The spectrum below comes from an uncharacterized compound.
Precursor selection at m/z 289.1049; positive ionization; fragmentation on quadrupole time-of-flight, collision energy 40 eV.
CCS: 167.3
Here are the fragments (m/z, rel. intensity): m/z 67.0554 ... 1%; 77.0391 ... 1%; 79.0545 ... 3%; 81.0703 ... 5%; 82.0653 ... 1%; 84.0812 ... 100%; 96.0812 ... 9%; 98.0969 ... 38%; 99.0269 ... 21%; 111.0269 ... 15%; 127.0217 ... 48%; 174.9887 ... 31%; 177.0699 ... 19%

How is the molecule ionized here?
[M+H]+
Formula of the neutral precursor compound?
C12H20N2O2S2
Tentative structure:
Cc1cc(S(=O)(=O)NCC2CCCCN2)sc1C
